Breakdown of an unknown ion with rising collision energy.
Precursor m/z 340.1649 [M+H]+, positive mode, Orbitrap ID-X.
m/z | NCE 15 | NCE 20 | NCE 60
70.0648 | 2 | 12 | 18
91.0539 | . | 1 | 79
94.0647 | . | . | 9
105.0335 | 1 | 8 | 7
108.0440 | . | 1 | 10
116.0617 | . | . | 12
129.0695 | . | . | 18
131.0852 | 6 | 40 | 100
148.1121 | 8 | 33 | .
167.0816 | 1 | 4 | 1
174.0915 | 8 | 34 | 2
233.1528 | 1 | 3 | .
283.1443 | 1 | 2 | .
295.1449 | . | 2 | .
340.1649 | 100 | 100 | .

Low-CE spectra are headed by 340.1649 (C19H22N3O3+); high-CE spectra are headed by 131.0852 (C10H11+).
Major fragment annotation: 174.0915 C11H12NO+, 148.1121 C10H14N+, 131.0852 C10H11+, 129.0695 C10H9+, 116.0617 C9H8+, 91.0539 C7H7+, 70.0648 C4H8N+. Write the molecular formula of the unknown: C19H21N3O3. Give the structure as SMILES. c1ccccc1C1CCCN1C(=O)Nc1ccc(OCC(N)=O)cc1.
